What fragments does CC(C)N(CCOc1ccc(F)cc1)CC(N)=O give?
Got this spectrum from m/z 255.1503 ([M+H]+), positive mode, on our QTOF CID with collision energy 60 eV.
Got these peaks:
tall (30-100%): 91.0544 [C7H7+] 95.0293 [C6H4F+] 109.0448 [C7H6F+]
medium (5-30%): 65.0388 [C5H5+] 74.0149 [C6H2+] 75.0229 [C6H3+] 83.0291 [C5H4F+] 101.0388 [C8H5+] 111.0240 [C6H4FO+] 111.0609 [C7H8F+] 119.0501
short (0-5%): 72.0446 [C3H6NO+] 121.0457 [C8H6F+] 123.0339 139.0565 [C8H8FO+]
CCS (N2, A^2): 159.0
